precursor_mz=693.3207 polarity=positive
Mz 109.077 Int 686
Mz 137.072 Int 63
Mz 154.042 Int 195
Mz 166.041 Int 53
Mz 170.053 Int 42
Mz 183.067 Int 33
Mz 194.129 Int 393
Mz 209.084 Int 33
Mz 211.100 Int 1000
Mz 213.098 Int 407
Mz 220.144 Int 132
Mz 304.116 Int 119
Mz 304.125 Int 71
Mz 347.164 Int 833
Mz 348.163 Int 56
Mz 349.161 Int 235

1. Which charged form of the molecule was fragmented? [2M+H]+
2. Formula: C18H23ClN4O
3. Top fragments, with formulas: 347.164 C18H24ClN4O+, 220.144 C12H18N3O+, 211.100 C11H16ClN2+, 194.129 C10H16N3O+, 166.041 C9H9ClN+, 154.042 C8H9ClN+, 137.072 C7H9N2O+, 109.077 C6H9N2+
4. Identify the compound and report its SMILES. n1[nH]c(C)c(CC(=O)N2CCCN(c3ccccc3Cl)CC2)c1C
5. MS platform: Bruker timsTOF Pro 2
6. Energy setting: 60 eV
7. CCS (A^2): 266.0
